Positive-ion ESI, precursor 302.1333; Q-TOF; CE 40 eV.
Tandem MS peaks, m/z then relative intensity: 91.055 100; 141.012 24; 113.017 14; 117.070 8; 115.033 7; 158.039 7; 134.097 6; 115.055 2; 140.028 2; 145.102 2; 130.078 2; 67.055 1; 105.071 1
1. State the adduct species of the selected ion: [M+H]+
2. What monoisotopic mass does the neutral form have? 301.1249
3. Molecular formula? C16H19N3OS
4. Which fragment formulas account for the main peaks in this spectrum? 141.012 C5H5N2OS+; 117.070 C9H9+; 115.033 C4H7N2S+; 113.017 C4H5N2S+; 91.055 C7H7+
5. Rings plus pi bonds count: 9
6. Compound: 2-(5-methyl-1,3,4-thiadiazol-2-yl)-N-[(1-phenylcyclobutyl)methyl]acetamide
7. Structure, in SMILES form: c1(CC(=O)NCC2(c3ccccc3)CCC2)nnc(C)s1
